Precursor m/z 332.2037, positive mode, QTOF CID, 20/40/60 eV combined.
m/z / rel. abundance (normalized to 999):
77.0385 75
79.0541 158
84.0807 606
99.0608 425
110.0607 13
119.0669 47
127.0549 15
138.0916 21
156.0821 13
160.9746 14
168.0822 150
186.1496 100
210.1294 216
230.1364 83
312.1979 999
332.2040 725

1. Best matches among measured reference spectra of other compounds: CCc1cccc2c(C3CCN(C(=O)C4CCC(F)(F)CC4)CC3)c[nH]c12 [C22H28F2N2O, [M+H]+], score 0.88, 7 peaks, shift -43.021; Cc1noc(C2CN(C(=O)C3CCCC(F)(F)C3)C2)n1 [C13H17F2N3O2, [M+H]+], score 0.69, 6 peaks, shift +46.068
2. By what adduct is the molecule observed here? [M+H]+
3. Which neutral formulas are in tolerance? C10H27F2N7OS (-0.5 ppm), C17H27F2NO3 (+1.6 ppm), C13H26FN7S (+3.0 ppm), C12H28ClF2N5O (+4.2 ppm), C15H24F3N5 (-5.9 ppm); 20 CHNOPSFCl formulas within 10 ppm
4. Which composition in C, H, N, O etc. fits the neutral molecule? C17H27F2NO3
5. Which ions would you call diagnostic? 84.0807 = tetrahydropyridinium (piperidine type)
6. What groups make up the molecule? amide; piperidine
7. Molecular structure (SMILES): O=C(C1CCC(F)(F)CC1)N1CCC(OCC2CCOC2)CC1
8. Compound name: 1-(4,4-difluorocyclohexanecarbonyl)-4-[(oxolan-3-yl)methoxy]piperidine
